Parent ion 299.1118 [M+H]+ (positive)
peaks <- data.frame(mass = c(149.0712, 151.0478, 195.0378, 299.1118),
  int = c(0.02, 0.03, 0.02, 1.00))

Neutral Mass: 298.1041
Formula: C13H13F3N4O
Smiles: n1c(C(=O)Nc2cnccc2CC)ccn1CC(F)(F)F
Instrument: Orbitrap ID-X
Collision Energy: NCE 20
